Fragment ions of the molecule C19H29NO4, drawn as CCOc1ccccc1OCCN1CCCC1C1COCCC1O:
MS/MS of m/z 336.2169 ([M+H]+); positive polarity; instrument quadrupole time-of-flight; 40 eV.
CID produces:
70.067, 9 = C4H8N+; 96.082, 17 = C6H10N+; 97.089, 17 = C6H11N+; 98.097, 30 = C6H12N+; 122.097, 8 = C8H12N+; 137.060, 20 = C8H9O2+; 180.139, 11 = C11H18NO+; 194.118, 9 = C11H16NO2+; 198.149, 24 = C11H20NO2+; 234.150, 100 = C14H20NO2+; 318.207, 19 = C19H28NO3+; 336.218, 25 = C19H30NO4+
